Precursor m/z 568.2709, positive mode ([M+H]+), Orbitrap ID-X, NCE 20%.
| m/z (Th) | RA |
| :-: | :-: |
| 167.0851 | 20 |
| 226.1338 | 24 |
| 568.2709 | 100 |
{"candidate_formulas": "C36H33N5O2 (+0.3 ppm), C21H42F4N5O4PS (+0.9 ppm), C27H48Cl2NO5P (-1.9 ppm), C28H37F4N5OS (-3.3 ppm), C23H43ClF4N3O4P (+3.6 ppm); 178 CHNOPSFCl formulas within 5 ppm", "formula": "C36H33N5O2", "smiles": "OCC(Cc1ccccc1)Nc1nc(Oc2ccc3c(c2)CCC3)nc2c1ncn2Cc1ccc(-c2ccccc2)cc1", "name": "QS11"}
